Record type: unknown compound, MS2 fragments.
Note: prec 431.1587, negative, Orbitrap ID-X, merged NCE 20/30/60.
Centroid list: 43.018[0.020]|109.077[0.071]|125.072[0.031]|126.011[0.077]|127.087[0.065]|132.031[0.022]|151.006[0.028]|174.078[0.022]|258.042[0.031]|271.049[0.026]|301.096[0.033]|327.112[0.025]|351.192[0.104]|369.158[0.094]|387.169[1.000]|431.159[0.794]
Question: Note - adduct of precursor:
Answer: [M-H]-
Question: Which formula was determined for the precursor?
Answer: C20H24ClN6O3-
Question: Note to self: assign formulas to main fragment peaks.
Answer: 387.169 C19H24ClN6O-, 369.158 C19H22ClN6-, 351.192 C19H23N6O-, 301.096 C14H14ClN6-, 126.011 C6H5ClN-
Question: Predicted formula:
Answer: C20H25ClN6O3
Question: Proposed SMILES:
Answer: CC(C)C(CO)Nc1nc(Nc2ccc(C(=O)O)c(Cl)c2)c2ncn(C(C)C)c2n1
Question: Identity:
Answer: Purvalanol B
